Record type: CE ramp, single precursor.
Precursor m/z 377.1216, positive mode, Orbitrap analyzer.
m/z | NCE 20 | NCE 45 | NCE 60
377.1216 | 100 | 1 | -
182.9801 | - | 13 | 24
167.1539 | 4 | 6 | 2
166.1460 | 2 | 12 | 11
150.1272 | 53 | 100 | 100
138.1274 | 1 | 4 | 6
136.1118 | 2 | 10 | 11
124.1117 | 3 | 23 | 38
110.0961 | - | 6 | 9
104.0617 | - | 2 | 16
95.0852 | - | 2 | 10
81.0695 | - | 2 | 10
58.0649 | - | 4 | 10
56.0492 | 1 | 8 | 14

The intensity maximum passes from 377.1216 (C19H26BrN2O+) at low energy to 150.1272 (C10H16N+) at high energy.
adduct	[M+H]+
formula	C19H25BrN2O
smiles	O=C(CCc1ccccc1Br)N1CC(N2CC3CCCC3C2)C1
